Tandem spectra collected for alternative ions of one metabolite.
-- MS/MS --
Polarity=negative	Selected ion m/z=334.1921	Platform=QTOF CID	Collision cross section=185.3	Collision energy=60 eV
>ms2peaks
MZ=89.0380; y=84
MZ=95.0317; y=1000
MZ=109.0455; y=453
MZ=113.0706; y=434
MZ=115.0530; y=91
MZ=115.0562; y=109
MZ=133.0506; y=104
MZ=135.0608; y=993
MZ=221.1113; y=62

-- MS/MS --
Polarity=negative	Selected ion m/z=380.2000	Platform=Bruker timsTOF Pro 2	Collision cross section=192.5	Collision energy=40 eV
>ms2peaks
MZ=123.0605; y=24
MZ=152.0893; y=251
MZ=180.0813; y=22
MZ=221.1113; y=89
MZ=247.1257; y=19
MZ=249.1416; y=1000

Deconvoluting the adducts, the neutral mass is 335.1994 from 334.1921 as [M-H]-; 335.2018 from 380.2000 as [M+HCOO]-.
Q: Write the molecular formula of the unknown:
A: C18H26FN3O2
Q: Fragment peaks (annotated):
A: from the [M-H]- precursor, 135.0608 C9H8F-; 113.0706 C5H9N2O-; 109.0455 C7H6F-; 95.0317 C6H4F-; 89.0380 C7H5-
Q: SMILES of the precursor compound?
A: CC(C)NC(=O)N1CCCC1C(=O)NCCCc1cccc(F)c1
